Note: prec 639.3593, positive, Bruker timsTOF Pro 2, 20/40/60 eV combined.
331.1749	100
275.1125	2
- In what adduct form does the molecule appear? [2M+Na]+
- Anyone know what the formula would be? C15H24N4O3
- Functional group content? amide; methoxy; pyrrolidine; pyrazole
- Assigned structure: COC1CC(C(N)=O)N(C(=O)c2cn(C(C)(C)C)nc2C)C1
